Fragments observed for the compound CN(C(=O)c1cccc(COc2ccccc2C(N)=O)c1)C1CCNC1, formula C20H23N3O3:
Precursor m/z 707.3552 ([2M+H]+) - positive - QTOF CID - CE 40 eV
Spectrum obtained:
>30%:
217.134 [C13H17N2O+]; 354.182 [C20H24N3O3+]
5-30%:
337.155 [C20H21N2O3+]
<5%:
119.049 [C8H7O+]; 150.092 [C9H12NO+]; 234.160
CCS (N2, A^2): 262.3
